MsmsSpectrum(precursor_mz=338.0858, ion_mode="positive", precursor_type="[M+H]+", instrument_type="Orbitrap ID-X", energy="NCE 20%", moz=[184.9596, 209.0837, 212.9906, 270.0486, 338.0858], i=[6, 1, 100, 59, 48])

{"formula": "C15H20BrN3O", "fragments": "270.0486 C12H17BrNO+; 212.9906 C9H10BrO+; 184.9596 C7H6BrO+", "smiles": "c1c(CNCCCn2ccnc2)ccc(OCC)c1Br"}
